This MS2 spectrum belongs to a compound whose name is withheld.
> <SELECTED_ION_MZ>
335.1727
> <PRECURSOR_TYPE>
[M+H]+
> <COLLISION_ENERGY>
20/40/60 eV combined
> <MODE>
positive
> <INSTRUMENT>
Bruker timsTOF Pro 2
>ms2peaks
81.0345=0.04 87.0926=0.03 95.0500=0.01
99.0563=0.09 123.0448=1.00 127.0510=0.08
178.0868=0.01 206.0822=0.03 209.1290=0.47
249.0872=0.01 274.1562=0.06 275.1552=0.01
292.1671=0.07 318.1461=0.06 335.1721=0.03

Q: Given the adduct [M+H]+, what is the neutral mass? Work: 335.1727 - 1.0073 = 334.1654 Da.
My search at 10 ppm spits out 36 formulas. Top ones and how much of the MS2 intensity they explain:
C16H22N4O4 +3.9 ppm, 90%
C11H23ClN8O2 +6.5 ppm, 86%
C11H20F2N8O2 -6.9 ppm, 83%
C10H23N8O3P +7.0 ppm, 86%
C12H24FN6O2P -8.4 ppm, 85%
Consensus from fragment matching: C16H22N4O4 (+3.9 ppm error, RDBE 8).
Fragment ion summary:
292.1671 C15H22N3O3+, loss of isocyanic acid (CHNO)
209.1290 C11H17N2O2+, loss of C5H6N2O2
127.0510 C5H7N2O2+, loss of C11H16N2O2
123.0448 C7H7O2+, loss of C9H16N4O2
99.0563 C4H7N2O+, loss of C12H16N2O3
Answer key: {1-[4-(2,5-dimethylfuran-3-carbonyl)piperazine-1-carbonyl]cyclopropyl}urea (C16H22N4O4); SMILES Cc1cc(C(=O)N2CCN(C(=O)C3(NC(N)=O)CC3)CC2)c(C)o1
